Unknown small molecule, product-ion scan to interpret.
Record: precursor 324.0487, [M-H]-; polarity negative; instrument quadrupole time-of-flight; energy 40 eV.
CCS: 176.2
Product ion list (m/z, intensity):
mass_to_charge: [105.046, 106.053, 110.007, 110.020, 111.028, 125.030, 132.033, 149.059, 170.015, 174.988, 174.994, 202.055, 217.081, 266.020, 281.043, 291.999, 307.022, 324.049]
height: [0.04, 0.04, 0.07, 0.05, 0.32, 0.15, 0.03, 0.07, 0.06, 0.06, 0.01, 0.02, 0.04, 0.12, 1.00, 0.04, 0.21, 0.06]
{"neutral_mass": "325.0555", "fragments": "307.022 C13H11N2O3S2-, 281.043 C12H13N2O2S2-, 266.020 C11H10N2O2S2-, 111.028 C6H7S-, 110.007 C5H4NS-", "formula": "C13H15N3O3S2", "rdbe": "8", "smiles": "c1(NS(=O)(=O)c2ccc(CC)s2)ccc(NC(N)=O)cc1"}
